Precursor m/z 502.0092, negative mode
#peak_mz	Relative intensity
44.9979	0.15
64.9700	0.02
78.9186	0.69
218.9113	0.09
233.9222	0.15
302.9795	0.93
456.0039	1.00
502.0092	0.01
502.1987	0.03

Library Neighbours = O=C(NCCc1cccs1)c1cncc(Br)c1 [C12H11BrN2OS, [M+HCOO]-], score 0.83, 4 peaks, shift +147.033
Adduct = [M+HCOO]-
Formula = C17H20BrN3O3S2
Precursor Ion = C18H21BrN3O5S2-
Diagnostic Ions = 78.9186 = bromide
Smiles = CC(NC(=O)N1CCN(S(=O)(=O)c2cccc(Br)c2)CC1)c1cccs1
Instrument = Orbitrap ID-X
Collision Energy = stepped or merged NCE 15/20/60
